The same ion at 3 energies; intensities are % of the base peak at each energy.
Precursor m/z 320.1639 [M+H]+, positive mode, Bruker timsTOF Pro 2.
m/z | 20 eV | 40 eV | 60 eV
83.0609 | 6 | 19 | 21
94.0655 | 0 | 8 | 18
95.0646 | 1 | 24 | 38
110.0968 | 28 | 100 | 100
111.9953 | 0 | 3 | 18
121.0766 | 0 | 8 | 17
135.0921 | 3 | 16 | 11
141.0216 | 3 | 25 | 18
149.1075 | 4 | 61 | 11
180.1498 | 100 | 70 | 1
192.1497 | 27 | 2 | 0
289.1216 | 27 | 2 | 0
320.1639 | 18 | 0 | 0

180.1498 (C10H18N3+) is most intense at low collision energy but is overtaken by 110.0968 (C7H12N+) at high collision energy.
- Based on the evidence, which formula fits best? C16H22ClN5
- Compound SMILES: CN1CCCC(CNc2ccc(Cl)cn2)C1c1cncn1C
